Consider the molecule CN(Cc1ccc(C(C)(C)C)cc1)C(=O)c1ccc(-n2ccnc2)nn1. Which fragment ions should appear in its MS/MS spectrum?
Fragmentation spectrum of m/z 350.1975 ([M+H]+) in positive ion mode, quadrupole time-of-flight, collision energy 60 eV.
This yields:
69.045 / 22; 79.030 / 86; 91.055 / 20; 105.070 / 28; 117.071 / 100; 119.086 / 33; 132.094 / 71; 146.097 / 66; 147.117 / 18; 160.112 / 36; 161.120 / 56; 176.144 / 19
